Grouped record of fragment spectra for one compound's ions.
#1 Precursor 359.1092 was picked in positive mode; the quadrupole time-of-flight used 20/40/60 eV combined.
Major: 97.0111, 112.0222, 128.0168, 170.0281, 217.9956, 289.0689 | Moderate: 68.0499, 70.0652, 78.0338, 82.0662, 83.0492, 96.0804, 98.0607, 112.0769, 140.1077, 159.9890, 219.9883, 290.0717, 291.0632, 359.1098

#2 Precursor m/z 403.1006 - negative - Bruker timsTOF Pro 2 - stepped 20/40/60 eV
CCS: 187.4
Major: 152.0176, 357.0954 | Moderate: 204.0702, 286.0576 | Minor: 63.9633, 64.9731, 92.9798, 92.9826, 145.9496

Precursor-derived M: 358.1019 from 359.1092 as [M+H]+; 358.1024 from 403.1006 as [M+HCOO]-.
FORMULA: C15H22N2O4S2
FRAGMENTS: from the [M+HCOO]- precursor, 357.0954 C15H21N2O4S2-, 286.0576 C12H16NO3S2-, 204.0702 C8H14NO3S-, 152.0176 C7H6NOS-, 63.9633 O2S-
SMILES: O1CCC(CN(C2CC2)S(=O)(=O)c2ccc(CNC(C)=O)s2)C1
